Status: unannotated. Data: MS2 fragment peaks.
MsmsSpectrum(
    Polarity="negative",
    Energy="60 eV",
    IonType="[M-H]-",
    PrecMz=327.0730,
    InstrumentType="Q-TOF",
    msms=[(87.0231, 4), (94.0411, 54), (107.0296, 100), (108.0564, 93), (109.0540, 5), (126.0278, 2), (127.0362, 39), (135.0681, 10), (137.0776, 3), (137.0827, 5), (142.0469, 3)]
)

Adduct [M-H]- -> M = 327.0730 + 1.0073 = 328.0803 Da
Within 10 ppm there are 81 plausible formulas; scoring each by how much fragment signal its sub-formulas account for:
C13H14F2N4O2S -0.8 ppm, 100%
C11H16F3N2O4P +0.9 ppm, 100%
C10H12F4N4O4 +2.5 ppm, 100%
C12H13FN4O6 -5.0 ppm, 100%
No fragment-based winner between C13H14F2N4O2S and C10H12F4N4O4; C13H14F2N4O2S is assigned (-0.8 ppm, RDBE 8).
Annotated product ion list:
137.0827 C6H9N4-, loss of C7H4F2O2S
135.0681 C6H7N4-, loss of C7H6F2O2S
127.0362 C7H5F2-, loss of C6H8N4O2S
108.0564 C5H6N3-, loss of C8H7F2NO2S
107.0296 C7H4F-, loss of C6H9FN4O2S
94.0411 C4H4N3-, loss of C9H9F2NO2S
87.0231 C7H3-, loss of C6H10F2N4O2S
Annotated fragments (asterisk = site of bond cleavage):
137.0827 *N1CCC(c2nnc[nH]2)C1
135.0681 *N1CCC(c2nnc[nH]2)C1
127.0362 *c1cc(F)c(C)cc1F
What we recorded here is 3-[1-(2,5-difluoro-4-methylbenzenesulfonyl)pyrrolidin-3-yl]-4H-1,2,4-triazole, with formula C13H14F2N4O2S and SMILES Cc1cc(F)c(S(=O)(=O)N2CCC(c3nnc[nH]3)C2)cc1F.
